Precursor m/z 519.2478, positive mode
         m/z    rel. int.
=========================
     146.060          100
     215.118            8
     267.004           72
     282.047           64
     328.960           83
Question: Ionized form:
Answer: [2M+H]+
Question: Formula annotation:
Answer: C15H17NO3
Question: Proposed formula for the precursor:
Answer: C30H35N2O6+
Question: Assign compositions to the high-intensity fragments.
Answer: 146.060 C9H8NO+
Question: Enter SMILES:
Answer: c1cccc2c1NC(=O)CC2C(=O)OCCC(=C)C
Question: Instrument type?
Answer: Bruker timsTOF Pro 2
Question: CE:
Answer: 40/60 eV combined
Question: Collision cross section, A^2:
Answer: 206.9
